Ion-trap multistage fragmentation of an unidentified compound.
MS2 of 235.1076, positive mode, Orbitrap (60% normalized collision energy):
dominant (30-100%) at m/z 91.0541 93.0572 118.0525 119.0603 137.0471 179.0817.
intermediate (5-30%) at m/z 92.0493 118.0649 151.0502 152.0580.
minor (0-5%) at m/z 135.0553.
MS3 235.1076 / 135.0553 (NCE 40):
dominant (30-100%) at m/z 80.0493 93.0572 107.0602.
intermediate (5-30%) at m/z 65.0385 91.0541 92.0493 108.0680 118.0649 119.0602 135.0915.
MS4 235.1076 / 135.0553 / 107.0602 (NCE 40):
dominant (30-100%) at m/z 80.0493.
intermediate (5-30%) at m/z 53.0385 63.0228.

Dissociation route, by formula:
C12H15N2O3+, minus C5H8O2 gives C7H7N2O+, minus CO gives C6H7N2+
{"adduct": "[M+H]+", "formula": "C12H14N2O3", "smiles": "CC1Nc2ccc(C(=O)O)cc2NC(=O)C1C"}
